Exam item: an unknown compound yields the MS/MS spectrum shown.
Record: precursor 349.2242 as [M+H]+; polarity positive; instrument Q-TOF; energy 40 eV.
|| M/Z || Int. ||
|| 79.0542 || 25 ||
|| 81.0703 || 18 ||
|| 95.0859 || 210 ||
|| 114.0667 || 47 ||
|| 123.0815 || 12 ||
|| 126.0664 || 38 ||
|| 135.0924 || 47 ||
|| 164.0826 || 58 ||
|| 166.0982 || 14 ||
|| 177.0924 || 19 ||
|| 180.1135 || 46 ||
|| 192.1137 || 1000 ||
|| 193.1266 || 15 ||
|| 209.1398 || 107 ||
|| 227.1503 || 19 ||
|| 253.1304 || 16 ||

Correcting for [M+H]+, the parent compound comes out at 349.2242 - 1.0073 = 348.2169 Da.
22 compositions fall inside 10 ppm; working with C18H28N4O3 (+2.2 ppm; RDBE 7).
MS2 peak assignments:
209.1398 C10H17N4O+, loss of C8H12O2
192.1137 C10H14N3O+, loss of C8H15NO2
180.1135 C9H14N3O+, loss of C9H15NO2
164.0826 C8H10N3O+, loss of C10H19NO2
126.0664 C5H8N3O+, loss of C13H21NO2
114.0667 C4H8N3O+, loss of C14H21NO2
95.0859 C7H11+, loss of C11H18N4O3
Taken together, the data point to C(=O)(CC1=CCCCC1)NCC1CC(c2nn(C)c(=O)n2C)CC1O (C18H28N4O3).
